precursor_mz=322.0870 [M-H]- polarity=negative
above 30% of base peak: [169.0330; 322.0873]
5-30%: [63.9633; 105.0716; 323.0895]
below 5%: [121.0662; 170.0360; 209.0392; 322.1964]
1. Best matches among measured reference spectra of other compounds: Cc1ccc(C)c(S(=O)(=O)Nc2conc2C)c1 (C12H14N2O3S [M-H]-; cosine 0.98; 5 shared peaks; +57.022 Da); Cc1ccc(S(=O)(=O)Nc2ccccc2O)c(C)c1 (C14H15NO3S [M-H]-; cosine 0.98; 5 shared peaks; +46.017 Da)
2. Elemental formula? C14H17N3O4S
3. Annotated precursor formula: C14H16N3O4S-
4. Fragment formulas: 169.0330 C8H9O2S-; 105.0716 C8H9-; 63.9633 O2S-
5. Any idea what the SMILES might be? CCOC(=O)c1cc(NS(=O)(=O)c2cc(C)ccc2C)[nH]n1
6. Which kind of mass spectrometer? Bruker timsTOF Pro 2
7. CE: stepped 20/40/60 eV
8. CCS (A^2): 177.2
